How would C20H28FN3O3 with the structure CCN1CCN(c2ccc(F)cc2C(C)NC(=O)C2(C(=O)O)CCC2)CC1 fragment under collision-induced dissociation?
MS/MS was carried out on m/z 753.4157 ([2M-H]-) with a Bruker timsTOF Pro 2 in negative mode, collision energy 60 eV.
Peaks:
| m/z | rel. int. | ion |
|---|---|---|
| 332.2140 | 100 | C19H27FN3O- |
| 312.2095 | 4 |  |
| 289.2088 | 3 |  |
| 284.1764 | 3 | C17H22N3O- |
| 218.0978 | 11 |  |
| 207.1300 | 5 | C12H16FN2- |
| 190.0678 | 2 | C11H9FNO- |
| 179.0982 | 6 | C10H12FN2- |
| 124.0753 | 4 | C7H10NO- |
Ion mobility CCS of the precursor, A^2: 275.5
